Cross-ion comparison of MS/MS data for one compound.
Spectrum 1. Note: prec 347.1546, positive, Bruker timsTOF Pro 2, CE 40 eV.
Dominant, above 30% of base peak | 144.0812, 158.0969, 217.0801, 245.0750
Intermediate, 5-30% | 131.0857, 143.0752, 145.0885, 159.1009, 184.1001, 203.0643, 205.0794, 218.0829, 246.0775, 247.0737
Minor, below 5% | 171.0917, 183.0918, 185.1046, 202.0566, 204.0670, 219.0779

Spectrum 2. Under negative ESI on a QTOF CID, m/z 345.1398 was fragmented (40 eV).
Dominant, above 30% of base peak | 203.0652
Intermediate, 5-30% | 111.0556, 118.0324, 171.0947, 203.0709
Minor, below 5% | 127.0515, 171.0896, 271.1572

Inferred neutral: 346.1473 from 347.1546 as [M+H]+; 346.1471 from 345.1398 as [M-H]-
Formula	C17H22N4O2S
Fragments	from the [M+H]+ precursor, 245.0750 C13H13N2OS+, 217.0801 C12H13N2S+, 205.0794 C11H13N2S+, 203.0643 C11H11N2S+, 202.0566 C11H10N2S+
Smiles	CCNC(=O)CNC(=O)CSc1nccn1-c1ccc(C)cc1C
